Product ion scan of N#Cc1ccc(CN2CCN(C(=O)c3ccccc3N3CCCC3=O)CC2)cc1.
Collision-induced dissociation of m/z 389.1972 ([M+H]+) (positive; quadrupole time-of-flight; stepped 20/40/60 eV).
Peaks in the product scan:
117.0577:3[C8H7N+] 132.0812:14[C9H10N+] 160.0763:28[C10H10NO+] 188.0715:100[C11H10NO2+] 389.1972:3[C23H25N4O2+]
